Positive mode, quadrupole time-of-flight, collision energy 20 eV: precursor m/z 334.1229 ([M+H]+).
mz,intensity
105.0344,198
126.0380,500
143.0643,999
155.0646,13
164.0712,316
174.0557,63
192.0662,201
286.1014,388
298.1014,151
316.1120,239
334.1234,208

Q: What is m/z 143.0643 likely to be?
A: C6H11N2S+
Q: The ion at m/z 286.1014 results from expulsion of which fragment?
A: CH4O2
Q: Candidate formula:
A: C16H19N3O3S
Q: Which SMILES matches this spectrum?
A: CCc1nc(CNC(=O)C(CO)NC(=O)c2ccccc2)cs1
